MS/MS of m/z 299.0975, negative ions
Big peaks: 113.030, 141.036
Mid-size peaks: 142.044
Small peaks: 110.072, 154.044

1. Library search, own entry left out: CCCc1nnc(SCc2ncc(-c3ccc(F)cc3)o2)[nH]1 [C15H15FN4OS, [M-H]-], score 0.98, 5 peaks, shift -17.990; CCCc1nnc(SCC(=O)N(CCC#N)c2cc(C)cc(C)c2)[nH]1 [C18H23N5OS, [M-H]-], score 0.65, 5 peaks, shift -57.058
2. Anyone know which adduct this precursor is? [M-H]-
3. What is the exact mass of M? 300.1045
4. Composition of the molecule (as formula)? C15H16N4OS
5. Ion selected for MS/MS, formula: C15H15N4OS-
6. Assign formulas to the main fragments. 142.044 C5H8N3S-
7. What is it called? 3-{[(5-phenyl-1,3-oxazol-2-yl)methyl]sulfanyl}-5-(propan-2-yl)-1H-1,2,4-triazole
8. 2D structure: CC(C)c1nc(SCc2ncc(-c3ccccc3)o2)n[nH]1
9. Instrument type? Bruker timsTOF Pro 2
10. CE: 40 eV
11. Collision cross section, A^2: 171.7
